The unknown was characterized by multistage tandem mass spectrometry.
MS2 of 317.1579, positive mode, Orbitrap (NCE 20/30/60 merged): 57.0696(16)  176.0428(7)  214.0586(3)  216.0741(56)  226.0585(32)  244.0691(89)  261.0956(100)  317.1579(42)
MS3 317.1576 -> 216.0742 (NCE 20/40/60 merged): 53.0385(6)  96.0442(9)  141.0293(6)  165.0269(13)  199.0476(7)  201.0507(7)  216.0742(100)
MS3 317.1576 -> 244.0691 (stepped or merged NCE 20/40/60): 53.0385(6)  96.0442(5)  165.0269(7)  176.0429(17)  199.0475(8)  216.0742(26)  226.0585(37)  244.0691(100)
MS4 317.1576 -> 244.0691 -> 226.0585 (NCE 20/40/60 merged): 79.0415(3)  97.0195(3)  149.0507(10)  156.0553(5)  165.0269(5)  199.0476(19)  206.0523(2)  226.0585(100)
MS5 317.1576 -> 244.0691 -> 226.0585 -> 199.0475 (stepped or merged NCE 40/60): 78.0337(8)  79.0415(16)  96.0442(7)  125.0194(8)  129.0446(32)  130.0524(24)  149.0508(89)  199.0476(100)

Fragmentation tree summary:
C14H20F3N4O+ -(C5H11NO)-> C9H9F3N3+
C14H20F3N4O+ -(C4H11N)-> C10H9F3N3O+ -(H2O)-> C10H7F3N3+ -(CHN)-> C9H6F3N2+
{"adduct": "[M+H]+", "formula": "C14H19F3N4O", "smiles": "CC(C)(C)NC(=O)C1CCN(c2nccc(C(F)(F)F)n2)C1"}
